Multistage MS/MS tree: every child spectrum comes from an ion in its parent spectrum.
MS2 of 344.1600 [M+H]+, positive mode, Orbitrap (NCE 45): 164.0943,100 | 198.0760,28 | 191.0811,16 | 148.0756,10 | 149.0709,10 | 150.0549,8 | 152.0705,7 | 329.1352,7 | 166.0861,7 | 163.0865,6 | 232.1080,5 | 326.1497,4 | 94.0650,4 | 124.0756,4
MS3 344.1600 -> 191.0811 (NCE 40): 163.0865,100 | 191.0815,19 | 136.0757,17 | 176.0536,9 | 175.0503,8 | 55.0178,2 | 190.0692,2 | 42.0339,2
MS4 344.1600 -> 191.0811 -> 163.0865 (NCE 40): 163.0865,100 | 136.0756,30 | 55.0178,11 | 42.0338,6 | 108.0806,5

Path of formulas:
C18H22N3O4+ -(C8H11NO2)-> C10H11N2O2+ -(CO)-> C9H11N2O+
formula: C18H21N3O4
smiles: CN1CCOc2ccc(NC(=O)c3coc(C4CCOCC4)n3)cc21
